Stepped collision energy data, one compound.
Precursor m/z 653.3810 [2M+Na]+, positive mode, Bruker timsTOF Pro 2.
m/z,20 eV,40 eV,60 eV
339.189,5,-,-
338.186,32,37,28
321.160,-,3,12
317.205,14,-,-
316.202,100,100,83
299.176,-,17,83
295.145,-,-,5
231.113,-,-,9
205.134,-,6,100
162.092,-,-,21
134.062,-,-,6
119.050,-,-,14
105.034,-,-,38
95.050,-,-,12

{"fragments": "299.176 C18H23N2O2+; 205.134 C12H17N2O+; 162.092 C10H12NO+; 119.050 C8H7O+; 105.034 C7H5O+; 95.050 C6H7O+", "formula": "C18H25N3O2", "smiles": "NC1CC(CC(=O)N2CCCN(C(=O)c3ccccc3)CC2)C1"}
